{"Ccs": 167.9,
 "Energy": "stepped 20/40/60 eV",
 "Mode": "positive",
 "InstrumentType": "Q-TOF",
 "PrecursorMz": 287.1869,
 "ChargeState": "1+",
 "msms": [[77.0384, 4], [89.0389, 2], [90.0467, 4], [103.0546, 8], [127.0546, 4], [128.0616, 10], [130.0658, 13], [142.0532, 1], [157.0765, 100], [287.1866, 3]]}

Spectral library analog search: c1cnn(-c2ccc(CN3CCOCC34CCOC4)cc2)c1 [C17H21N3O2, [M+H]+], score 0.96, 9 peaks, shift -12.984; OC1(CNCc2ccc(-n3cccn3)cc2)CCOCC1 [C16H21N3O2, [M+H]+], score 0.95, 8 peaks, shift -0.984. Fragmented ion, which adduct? [M+H]+. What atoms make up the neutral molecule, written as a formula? C16H22N4O. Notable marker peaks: 77.0384 = phenyl. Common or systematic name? [(4-methylmorpholin-2-yl)methyl]({[4-(1H-pyrazol-1-yl)phenyl]methyl})amine. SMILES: CN1CCOC(CNCc2ccc(-n3cccn3)cc2)C1.
